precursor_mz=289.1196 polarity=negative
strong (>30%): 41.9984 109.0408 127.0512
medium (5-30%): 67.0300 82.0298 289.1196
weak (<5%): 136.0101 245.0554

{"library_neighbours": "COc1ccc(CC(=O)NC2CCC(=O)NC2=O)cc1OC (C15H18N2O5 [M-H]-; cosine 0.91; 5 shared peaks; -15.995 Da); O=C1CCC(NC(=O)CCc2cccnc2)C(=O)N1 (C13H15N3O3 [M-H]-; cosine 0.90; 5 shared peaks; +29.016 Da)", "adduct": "[M-H]-", "formula": "C15H18N2O4", "diagnostic_ions": "41.9984 = cyanate", "rdbe": "8", "smiles": "COc1cccc(CCC(=O)NC2CCC(=O)NC2=O)c1", "instrument": "Orbitrap ID-X, MSn scans merged into one pseudo-MS2", "collision_energy": "merged NCE 20/30/40/60"}
